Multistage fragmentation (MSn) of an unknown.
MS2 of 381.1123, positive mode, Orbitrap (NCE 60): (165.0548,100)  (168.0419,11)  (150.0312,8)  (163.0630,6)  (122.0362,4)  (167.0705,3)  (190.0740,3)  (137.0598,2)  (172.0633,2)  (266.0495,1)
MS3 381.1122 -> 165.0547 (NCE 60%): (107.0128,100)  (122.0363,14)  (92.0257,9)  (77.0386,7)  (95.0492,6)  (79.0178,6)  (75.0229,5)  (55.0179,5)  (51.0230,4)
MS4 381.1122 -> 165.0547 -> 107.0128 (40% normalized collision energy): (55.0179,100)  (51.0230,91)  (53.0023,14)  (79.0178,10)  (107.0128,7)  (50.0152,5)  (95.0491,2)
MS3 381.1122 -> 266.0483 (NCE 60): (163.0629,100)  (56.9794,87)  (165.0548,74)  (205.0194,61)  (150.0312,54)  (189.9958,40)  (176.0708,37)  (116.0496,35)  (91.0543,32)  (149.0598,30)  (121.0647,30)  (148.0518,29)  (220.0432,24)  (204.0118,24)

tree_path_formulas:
C17H21N2O6S+ -(C8H12N2O3S)-> C9H9O3+ -(C3H6O)-> C6H3O2+
C17H21N2O6S+ -(C5H9NO2)-> C12H12NO4S+
State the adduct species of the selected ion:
[M+H]+
Which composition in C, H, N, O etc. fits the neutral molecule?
C17H20N2O6S
Into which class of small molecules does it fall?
Organic acids and derivatives > Carboxylic acids and derivatives > Amino acids, peptides, and analogues
Propose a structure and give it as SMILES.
COc1cccc(OC)c1C(=O)NC1C(=O)N2C1SC(C)(C)C2C(=O)O
What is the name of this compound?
methicillin
Where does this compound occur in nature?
Tanacetum argenteum
